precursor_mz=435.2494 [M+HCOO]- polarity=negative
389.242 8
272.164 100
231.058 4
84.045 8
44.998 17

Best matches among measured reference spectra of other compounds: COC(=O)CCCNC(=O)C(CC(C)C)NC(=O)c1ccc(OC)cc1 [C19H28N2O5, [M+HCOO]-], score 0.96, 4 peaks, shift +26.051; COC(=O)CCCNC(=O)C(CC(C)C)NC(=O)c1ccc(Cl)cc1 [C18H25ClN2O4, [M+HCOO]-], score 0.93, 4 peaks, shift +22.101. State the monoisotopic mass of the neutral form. 390.2519. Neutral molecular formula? C22H34N2O4. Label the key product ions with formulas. 44.998 CHO2-. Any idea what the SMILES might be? COC(=O)CCCNC(=O)C(CC(C)C)NC(=O)c1ccc(C(C)(C)C)cc1. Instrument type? Orbitrap ID-X. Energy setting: NCE 20%.
